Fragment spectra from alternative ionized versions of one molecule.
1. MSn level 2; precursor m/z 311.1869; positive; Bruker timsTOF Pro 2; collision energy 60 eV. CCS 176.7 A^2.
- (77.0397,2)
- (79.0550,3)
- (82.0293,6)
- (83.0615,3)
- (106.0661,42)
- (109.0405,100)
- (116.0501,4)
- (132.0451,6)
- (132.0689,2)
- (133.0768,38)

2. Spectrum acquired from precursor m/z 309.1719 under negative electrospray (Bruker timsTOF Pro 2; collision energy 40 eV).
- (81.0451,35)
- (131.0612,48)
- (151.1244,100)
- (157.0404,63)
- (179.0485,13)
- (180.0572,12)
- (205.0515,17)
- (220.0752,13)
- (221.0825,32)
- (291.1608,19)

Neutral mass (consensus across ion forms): 310.1796 from 311.1869 as [M+H]+, 310.1792 from 309.1719 as [M-H]-
1. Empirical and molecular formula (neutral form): C18H22N4O
2. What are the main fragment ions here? from the [M-H]- precursor, 221.0825 C13H9N4-; 157.0404 C9H5N2O-; 151.1244 C9H15N2-; 131.0612 C8H7N2-; 81.0451 C4H5N2-
3. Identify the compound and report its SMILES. CCC(CC)n1ncc(C(=O)Nc2ccccc2CC#N)c1C
4. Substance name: N-[2-(cyanomethyl)phenyl]-5-methyl-1-(pentan-3-yl)-1H-pyrazole-4-carboxamide
